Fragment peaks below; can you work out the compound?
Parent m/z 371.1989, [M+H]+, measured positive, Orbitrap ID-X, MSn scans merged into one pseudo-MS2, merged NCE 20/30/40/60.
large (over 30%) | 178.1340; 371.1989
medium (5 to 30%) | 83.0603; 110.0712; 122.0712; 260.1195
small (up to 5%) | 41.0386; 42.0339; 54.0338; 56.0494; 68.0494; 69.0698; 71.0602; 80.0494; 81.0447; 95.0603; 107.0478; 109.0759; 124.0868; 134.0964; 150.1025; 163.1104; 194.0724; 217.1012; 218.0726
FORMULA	C19H23FN6O
SMILES	COc1ccc2c(NC3CCCN(c4cc(C)nn4C)C3)ncnc2c1F
